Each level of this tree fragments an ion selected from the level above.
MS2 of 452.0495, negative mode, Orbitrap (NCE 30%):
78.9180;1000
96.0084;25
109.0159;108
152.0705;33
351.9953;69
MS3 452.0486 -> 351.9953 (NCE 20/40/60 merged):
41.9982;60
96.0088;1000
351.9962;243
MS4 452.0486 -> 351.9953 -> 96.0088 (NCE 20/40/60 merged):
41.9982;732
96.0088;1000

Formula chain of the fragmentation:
C23H19BrNO4- -(C5H8O2)-> C18H11BrNO2- -(C14H9Br)-> C4H2NO2-
ADDUCT	[M-H]-
FORMULA	C23H20BrNO4
SMILES	CC(C)C(C(=O)O)N1C(=O)C2C3c4ccccc4C(Br)(c4ccccc43)C2C1=O
